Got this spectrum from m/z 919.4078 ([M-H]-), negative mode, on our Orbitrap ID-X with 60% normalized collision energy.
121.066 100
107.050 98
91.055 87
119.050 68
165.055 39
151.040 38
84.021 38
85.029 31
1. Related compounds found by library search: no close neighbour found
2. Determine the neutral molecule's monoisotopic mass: 920.4194
3. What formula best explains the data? C50H64O16
4. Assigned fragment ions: 165.055 C9H9O3-; 121.066 C8H9O-; 119.050 C8H7O-; 91.055 C7H7-
5. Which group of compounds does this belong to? Phenylpropanoids and polyketides / Macrolides and analogues
6. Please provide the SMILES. O1C(OC2C(O)CC(OC3CCCC4C3C=CC3CCCCC=CC5C=C(C(=O)O)C(C)CC56OC(=O)C(=C6O)OC(=O)C34C)OC2C)CC(OC(=O)c2c(C)cccc2OC)C(O)C1C
7. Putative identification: Deschlorothricin
